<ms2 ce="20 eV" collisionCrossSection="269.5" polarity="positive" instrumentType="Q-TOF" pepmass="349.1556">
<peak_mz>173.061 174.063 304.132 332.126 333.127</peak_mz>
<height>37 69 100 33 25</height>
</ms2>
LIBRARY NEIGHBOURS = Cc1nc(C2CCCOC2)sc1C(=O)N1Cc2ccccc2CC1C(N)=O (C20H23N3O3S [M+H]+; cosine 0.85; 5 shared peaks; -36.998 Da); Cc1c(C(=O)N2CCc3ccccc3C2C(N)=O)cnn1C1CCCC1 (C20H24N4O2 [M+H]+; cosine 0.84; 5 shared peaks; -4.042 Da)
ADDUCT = [M+H]+
FORMULA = C21H20N2O3
SMILES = O=C(c1cc2cc(C)c(C)cc2o1)N1Cc2ccccc2CC1C(N)=O
NAME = (3S)-2-(5,6-dimethyl-1-benzofuran-2-carbonyl)-1,2,3,4-tetrahydroisoquinoline-3-carboxamide
